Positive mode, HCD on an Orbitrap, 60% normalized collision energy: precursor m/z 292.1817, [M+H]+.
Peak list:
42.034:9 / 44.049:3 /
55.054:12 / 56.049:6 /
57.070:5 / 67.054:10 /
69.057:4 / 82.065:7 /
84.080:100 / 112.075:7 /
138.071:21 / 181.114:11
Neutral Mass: 291.1747
Precursor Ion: C16H23FN3O+
Fragments: 181.114 C10H14FN2+; 138.071 C8H9FN+; 112.075 C6H10NO+; 84.080 C5H10N+; 82.065 C5H8N+; 67.054 C5H7+; 55.054 C4H7+; 42.034 C2H4N+
Diagnostic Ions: 57.070 = butyl cation
Formula: C16H22FN3O
Rdbe: 7
Groups: amide; secondary amine; aniline nitrogen; benzene ring; piperazine; pyrrolidine; aryl fluoride
Smiles: CC1(C(=O)N2CCN(c3ccccc3F)CC2)CCNC1
